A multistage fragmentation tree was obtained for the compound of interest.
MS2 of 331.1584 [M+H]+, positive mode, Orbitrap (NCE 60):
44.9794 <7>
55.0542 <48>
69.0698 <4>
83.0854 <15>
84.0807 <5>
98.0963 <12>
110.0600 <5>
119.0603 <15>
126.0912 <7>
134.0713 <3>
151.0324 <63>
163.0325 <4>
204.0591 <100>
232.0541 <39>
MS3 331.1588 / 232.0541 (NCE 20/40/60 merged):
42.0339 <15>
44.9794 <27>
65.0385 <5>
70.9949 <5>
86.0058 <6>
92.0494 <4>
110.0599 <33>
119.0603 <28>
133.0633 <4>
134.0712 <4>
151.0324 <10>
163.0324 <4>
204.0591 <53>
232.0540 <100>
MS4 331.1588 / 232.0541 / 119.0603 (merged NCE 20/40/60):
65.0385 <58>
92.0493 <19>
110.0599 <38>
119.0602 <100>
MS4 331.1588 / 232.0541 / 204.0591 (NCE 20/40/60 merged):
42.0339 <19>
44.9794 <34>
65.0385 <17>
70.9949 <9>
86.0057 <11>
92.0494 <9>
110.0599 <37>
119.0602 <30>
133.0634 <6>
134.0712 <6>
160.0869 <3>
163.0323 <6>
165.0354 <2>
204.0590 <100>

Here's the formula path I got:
C17H23N4OS+, minus C6H13N gives C11H10N3OS+, minus CO gives C10H10N3S+
Formula	C17H22N4OS
Smiles	Cc1ccnc(Nc2nc(C)c(C(=O)N3CCC(C)CC3)s2)c1
Name	4-METHYL-N-[4-METHYL-5-(4-METHYLPIPERIDINE-1-CARBONYL)-1,3-THIAZOL-2-YL]PYRIDIN-2-AMINE
